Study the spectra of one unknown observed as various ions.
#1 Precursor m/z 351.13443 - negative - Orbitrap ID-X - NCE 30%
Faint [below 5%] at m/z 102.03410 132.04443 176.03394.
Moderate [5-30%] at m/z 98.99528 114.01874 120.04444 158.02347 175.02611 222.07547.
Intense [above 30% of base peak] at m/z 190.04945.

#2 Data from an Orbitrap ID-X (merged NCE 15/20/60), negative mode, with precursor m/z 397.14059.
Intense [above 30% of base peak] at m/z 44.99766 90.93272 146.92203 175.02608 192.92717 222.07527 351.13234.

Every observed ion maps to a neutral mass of 352.1417 from 351.13443 as [M-H]-, 352.1424 from 397.14059 as [M+HCOO]-.
Q: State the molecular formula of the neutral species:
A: C20H20N2O4
Q: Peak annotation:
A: from the [M+HCOO]- precursor, 44.99766 CHO2-
Q: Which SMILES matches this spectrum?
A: c1ccc(C(=O)NC(Cc2c[nH]c3ccccc23)C(=O)OC)c(OC)c1
